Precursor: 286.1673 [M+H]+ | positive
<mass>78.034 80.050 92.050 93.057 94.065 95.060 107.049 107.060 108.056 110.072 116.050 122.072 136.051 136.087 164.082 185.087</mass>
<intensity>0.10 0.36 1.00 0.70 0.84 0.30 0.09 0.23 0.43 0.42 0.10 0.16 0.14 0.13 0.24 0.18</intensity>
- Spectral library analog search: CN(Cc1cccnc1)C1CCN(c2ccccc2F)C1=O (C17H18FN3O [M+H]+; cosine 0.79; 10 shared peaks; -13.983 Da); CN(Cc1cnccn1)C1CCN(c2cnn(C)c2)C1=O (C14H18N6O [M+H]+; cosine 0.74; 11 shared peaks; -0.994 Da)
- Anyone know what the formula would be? C15H19N5O
- Fragmentation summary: 94.065 C6H8N+, 93.057 C6H7N+, 92.050 C6H6N+
- Structural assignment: CN(Cc1cccnc1)C1CCN(c2cnn(C)c2)C1=O
- MS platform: Bruker timsTOF Pro 2
- Which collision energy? 60 eV
